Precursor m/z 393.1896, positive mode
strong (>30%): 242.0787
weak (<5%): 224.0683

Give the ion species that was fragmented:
[M+H]+
Which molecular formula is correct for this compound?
C20H23F3N4O
Annotate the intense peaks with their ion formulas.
242.0787 C12H11F3NO+
Resolved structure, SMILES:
O=C(c1ccc(C(F)(F)F)cc1N1CCCC1)N1CCC(c2cn[nH]c2)CC1
Instrument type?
Orbitrap ID-X
Which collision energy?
NCE 30%
